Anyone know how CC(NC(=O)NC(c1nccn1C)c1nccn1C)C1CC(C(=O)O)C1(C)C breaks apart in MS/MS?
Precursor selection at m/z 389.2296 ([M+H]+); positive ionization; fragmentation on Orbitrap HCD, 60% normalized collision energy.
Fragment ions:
# dominant [above 30% of base peak]
175.0979 [C9H11N4+]
# intermediate [5-30%]
83.0601 [C4H7N2+], 107.0601, 110.0711 [C5H8N3+]
# minor [below 5%]
69.0444 [C3H5N2+], 121.0758 [C7H9N2+], 134.0712, 148.0868
